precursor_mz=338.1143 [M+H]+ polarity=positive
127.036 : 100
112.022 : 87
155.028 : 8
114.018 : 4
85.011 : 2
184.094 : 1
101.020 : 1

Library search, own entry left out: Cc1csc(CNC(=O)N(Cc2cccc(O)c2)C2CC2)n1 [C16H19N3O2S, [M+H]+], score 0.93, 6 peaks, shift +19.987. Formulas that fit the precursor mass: C9H17FN7O4P (+1.9 ppm), C16H17F2N3OS (+2.9 ppm), C15H19ClF3NO2 (+4.1 ppm); 71 CHNOPSFCl formulas within 10 ppm. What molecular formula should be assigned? C16H17F2N3OS. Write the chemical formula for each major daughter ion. 155.028 C6H7N2OS+; 127.036 C7H5F2+; 112.022 C5H6NS+. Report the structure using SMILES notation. Cc1cnc(CNC(=O)N(Cc2ccc(F)cc2F)C2CC2)s1. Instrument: Bruker timsTOF Pro 2. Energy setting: 40 eV. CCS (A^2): 175.6.
